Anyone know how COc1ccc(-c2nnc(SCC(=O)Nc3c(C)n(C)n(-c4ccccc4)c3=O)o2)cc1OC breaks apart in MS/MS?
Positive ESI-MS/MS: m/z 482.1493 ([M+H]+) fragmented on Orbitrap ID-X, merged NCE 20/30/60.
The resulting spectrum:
```text
56.0492:21,
83.0600:23,
104.0490:21,
165.0544:99,
204.1131:24,
244.1081:25,
276.0804:37,
482.1488:100
```
